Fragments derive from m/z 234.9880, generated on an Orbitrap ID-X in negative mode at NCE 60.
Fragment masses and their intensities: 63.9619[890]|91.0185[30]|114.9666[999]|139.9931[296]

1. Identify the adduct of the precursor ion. [M-H]-
2. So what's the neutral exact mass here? 235.9955
3. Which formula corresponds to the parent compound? C8H6F2O4S
4. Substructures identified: carboxylic acid, sulfone, benzene ring
5. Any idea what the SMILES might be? O=C(O)c1ccc(S(=O)(=O)C(F)F)cc1
